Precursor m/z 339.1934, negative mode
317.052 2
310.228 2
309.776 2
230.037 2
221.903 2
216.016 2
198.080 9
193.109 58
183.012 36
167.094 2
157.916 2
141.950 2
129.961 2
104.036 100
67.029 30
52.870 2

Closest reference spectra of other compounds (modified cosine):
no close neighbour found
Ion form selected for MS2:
[M-H]-
Write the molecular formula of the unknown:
C18H24N6O
Major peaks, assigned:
193.109 C9H13N4O-, 104.036 C6H4N2-
Enter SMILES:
CC(C)n1c(C2C(C3CC3)CCN2Cc2cc(C#N)c[nH]2)n[nH]c1=O
MS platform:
Bruker timsTOF Pro 2
Energy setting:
60 eV
Collision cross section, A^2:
191.4
